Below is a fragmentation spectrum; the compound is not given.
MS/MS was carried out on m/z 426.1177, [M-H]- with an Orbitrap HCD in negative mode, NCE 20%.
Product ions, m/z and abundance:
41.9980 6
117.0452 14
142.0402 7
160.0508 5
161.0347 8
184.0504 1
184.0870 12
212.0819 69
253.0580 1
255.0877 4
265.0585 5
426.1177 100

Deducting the [M-H]- adduct from the precursor gives 426.1177 + 1.0073 = 427.1250 Da.
Elemental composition C21H16F3N5O2 (-1.5 ppm, RDBE 15), picked from 106 formulas within 5 ppm.
Consistent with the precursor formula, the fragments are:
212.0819 C12H10N3O-, loss of C9H5F3N2O
184.0870 C11H10N3-, loss of C10H5F3N2O2
160.0508 C8H6N3O-, loss of C13H9F3N2O
142.0402 C8H4N3-, loss of C13H11F3N2O2
117.0452 C7H5N2-, loss of C14H10F3N3O2
41.9980 CNO-, loss of C20H15F3N4O; cyanate
Substructure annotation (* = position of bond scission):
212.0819 *C1CCCN1C(=O)c1n[nH]c2ccccc12
160.0508 *N(*)C(=O)c1n[nH]c2ccccc12
117.0452 *c1n[nH]c2ccccc12
Structure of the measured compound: 3-(2-{3-[3-(TRIFLUOROMETHYL)PHENYL]-1,2,4-OXADIAZOL-5-YL}PYRROLIDINE-1-CARBONYL)-1H-INDAZOLE, C21H16F3N5O2, O=C(c1n[nH]c2ccccc12)N1CCCC1c1nc(-c2cccc(C(F)(F)F)c2)no1.
